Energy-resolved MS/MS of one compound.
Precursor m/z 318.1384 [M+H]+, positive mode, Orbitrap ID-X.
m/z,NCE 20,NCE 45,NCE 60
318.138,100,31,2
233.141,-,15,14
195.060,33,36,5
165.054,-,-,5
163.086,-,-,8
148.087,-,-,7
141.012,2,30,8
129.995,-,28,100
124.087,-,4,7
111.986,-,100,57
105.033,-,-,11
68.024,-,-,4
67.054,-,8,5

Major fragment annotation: 233.141 C12H17N4O+; 195.060 C9H11N2OS+; 141.012 C5H5N2OS+; 111.986 C4H2NOS+
What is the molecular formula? C15H19N5OS
Proposed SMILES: Cc1cnc(N(C)C2CCCN(C(=O)c3cscn3)C2)nc1
